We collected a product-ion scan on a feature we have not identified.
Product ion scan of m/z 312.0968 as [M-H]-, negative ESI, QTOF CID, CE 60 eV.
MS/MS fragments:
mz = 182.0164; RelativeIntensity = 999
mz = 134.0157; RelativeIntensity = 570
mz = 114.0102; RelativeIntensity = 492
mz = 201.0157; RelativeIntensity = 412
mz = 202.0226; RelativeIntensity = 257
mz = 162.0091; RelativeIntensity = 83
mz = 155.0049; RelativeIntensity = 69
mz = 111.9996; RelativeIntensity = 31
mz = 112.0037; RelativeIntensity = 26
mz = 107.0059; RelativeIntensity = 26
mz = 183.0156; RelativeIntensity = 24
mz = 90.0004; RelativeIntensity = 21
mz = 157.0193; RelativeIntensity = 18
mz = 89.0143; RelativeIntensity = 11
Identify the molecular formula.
C14H14F3N3O2
Which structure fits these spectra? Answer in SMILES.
CC(c1nc(-c2ccc(C(F)(F)F)[nH]c2=O)no1)C1CCC1
Can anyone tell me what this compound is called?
3-[5-(1-cyclobutylethyl)-1,2,4-oxadiazol-3-yl]-6-(trifluoromethyl)-1,2-dihydropyridin-2-one
